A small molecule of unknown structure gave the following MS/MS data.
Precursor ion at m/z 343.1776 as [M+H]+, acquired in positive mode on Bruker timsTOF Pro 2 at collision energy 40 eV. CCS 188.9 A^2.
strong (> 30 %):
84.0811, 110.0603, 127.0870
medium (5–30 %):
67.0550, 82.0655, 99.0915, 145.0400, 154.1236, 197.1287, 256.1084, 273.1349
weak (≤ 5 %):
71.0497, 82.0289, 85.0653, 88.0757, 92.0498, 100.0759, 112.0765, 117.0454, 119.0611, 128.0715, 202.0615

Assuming [M+H]+, subtracting the adduct gives 343.1776 - 1.0073 = 342.1703 Da for the neutral.
Accurate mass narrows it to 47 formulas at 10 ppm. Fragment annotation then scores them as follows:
C18H22N4O3 +3.3 ppm, 100%
C12H23N8O2P +6.3 ppm, 100%
C11H19FN10O2 +7.8 ppm, 99%
Tied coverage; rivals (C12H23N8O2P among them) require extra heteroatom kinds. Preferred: C18H22N4O3, +3.3 ppm, RDBE 10.
Given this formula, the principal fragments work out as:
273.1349 C14H17N4O2+, loss of C4H6O
256.1084 C14H14N3O2+, loss of C4H9NO
197.1287 C10H17N2O2+, loss of C8H6N2O
145.0400 C8H5N2O+, loss of C10H18N2O2
127.0870 C6H11N2O+, loss of C12H12N2O2
110.0603 C6H8NO+, loss of C12H15N3O2
84.0811 C5H10N+, loss of C13H13N3O3; tetrahydropyridinium (piperidine type)
Matched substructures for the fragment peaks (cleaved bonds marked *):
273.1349 *NC1CCCN(C(=O)C(=O)Nc2cccc(C#N)c2)C1
256.1084 *C1CCCN(C(=O)C(=O)Nc2cccc(C#N)c2)C1
197.1287 *C(=O)N1CCCC(NC(=O)C(C)C)C1
145.0400 *C(=O)Nc1cccc(C#N)c1
Final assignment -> N-(1-{[(3-cyanophenyl)carbamoyl]carbonyl}piperidin-3-yl)-2-methylpropanamide, C18H22N4O3, c1ccc(NC(=O)C(=O)N2CCCC(NC(=O)C(C)C)C2)cc1C#N
